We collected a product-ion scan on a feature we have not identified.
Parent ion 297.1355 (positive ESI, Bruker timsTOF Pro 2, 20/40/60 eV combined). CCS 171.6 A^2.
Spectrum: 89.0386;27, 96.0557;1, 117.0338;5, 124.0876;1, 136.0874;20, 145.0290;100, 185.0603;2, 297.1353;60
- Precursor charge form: [M+H]+
- Determine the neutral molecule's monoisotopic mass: 296.1273
- Precursor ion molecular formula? C16H17N4O2+
- Assign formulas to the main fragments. 145.0290 C9H5O2+; 136.0874 C7H10N3+; 117.0338 C8H5O+; 89.0386 C7H5+
- Elemental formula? C16H16N4O2
- Identify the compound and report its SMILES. Cc1nnc(CNC(=O)c2coc3ccccc23)n1C1CC1
